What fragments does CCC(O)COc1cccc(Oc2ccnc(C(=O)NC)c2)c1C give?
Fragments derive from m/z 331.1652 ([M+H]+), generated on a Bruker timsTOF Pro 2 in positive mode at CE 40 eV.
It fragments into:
M/Z  Int.  annotation
313.1554  100  C18H21N2O3+
230.0823  48  C13H12NO3+
200.0705  44  C12H10NO2+
201.0552  44
212.0707  37  C13H10NO2+
295.1438  29  C18H19N2O2+
218.0812  26
161.0604  26  C10H9O2+
215.0577  25
241.0969  25  C14H13N2O2+
240.0894  24  C14H12N2O2+
